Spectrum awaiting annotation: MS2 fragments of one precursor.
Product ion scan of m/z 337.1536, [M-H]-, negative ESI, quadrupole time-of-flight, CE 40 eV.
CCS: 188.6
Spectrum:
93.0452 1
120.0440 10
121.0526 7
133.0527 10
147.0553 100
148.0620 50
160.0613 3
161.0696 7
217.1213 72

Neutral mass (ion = [M-H]-): 337.1536 + 1.0073 = 338.1609 Da.
Accurate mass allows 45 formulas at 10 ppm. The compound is C16H18N8O (+1.5 ppm, 12 rings plus double bonds).
Fragment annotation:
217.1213 C10H13N6-, loss of C6H4N2O
148.0620 C6H6N5-, loss of C10H11N3O
147.0553 C8H7N2O-, loss of C8H10N6
133.0527 C6H5N4-, loss of C10H12N4O
121.0526 C5H5N4-, loss of C11H12N4O
Possible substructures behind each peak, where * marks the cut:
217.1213 *N1CCN(c2cncc3nc(C)nn23)CC1
148.0620 *N(*)c1cncc2nc(C)nn12
133.0527 *c1cncc2nc(C)nn12
121.0526 *c1nc2cncc(*)n2n1
Answer: C16H18N8O, Cc1nc2cncc(N3CCN(C(=O)Nc4ccncc4)CC3)n2n1
